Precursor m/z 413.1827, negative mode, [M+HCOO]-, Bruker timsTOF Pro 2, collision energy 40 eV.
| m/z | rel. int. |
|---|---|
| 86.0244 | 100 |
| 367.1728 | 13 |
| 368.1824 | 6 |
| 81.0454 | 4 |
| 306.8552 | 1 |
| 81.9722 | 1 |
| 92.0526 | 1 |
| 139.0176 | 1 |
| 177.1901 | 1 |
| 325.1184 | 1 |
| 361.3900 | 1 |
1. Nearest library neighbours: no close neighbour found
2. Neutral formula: C20H24N4O3
3. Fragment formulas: 368.1824 C20H24N4O3-, 86.0244 C3H4NO2-, 81.0454 C4H5N2-
4. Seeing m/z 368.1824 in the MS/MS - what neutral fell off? CHO2
5. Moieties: amide, carbamate, benzene ring, pyrazole
6. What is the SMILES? Cc1c(C(=O)Nc2ccc(CN3CCOC3=O)cc2)cnn1C1CCCC1
